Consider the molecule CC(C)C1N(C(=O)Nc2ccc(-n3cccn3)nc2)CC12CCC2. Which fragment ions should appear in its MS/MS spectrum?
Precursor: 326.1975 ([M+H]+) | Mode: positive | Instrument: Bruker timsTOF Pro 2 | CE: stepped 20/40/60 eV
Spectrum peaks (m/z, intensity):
> 30 %: 187.0628 [C9H7N4O+]
5–30 %: 326.1984 [C18H24N5O+] / 117.0579 [C8H7N+] / 119.0249 [C6H3N2O+] / 158.0485
≤ 5 %: 160.0520 / 133.0409 [C7H5N2O+] / 159.0560 / 140.1443 [C9H18N+] / 91.0298 [C5H3N2+] / 131.0611
Ion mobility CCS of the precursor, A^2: 185.4
